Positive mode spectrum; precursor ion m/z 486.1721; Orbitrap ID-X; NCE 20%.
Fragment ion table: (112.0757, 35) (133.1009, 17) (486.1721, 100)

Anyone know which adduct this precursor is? [M+H]+. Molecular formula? C24H25ClFN5O3. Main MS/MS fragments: 112.0757 C6H10NO+. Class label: Benzodiazines. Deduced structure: CN(C)CC=CC(=O)Nc1cc2c(Nc3ccc(F)c(Cl)c3)ncnc2cc1OC1CCOC1. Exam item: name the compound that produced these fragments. Afatinib.
